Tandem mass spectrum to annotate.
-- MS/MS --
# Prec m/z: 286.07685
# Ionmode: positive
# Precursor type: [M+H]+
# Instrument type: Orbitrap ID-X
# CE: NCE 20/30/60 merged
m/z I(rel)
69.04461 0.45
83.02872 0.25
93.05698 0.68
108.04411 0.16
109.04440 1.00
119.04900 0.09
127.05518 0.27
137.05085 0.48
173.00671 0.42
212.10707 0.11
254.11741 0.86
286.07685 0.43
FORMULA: C10H12FN5O2S
SMILES: Cc1ccc(S(=O)(=O)NCc2nnn(C)n2)cc1F
